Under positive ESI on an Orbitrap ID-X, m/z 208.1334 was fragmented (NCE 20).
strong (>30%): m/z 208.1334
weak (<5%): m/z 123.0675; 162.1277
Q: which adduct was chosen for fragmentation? [M+H]+. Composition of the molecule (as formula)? C12H17NO2. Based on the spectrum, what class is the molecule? Pyridines and derivatives / Hydropyridines. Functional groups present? pyridine. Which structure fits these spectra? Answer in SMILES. Cc1cc(C2CCCCC2)n(O)c(=O)c1. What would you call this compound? Ciclopirox.
